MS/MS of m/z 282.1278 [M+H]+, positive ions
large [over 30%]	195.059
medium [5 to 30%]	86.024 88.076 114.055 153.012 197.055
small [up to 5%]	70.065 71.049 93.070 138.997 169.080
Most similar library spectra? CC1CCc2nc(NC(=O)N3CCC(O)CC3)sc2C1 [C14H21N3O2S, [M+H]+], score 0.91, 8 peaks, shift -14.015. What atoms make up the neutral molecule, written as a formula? C13H19N3O2S. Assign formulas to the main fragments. 195.059 C9H11N2OS+, 169.080 C8H13N2S+, 153.012 C6H5N2OS+, 138.997 C5H3N2OS+, 114.055 C5H8NO2+, 88.076 C4H10NO+, 86.024 C3H4NO2+, 70.065 C4H8N+. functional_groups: alcohol, urea, pyrrolidine, thiazole. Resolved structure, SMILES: CC1CCc2nc(NC(=O)N3CCC(O)C3)sc2C1. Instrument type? Bruker timsTOF Pro 2. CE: 40 eV. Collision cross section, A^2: 168.2.
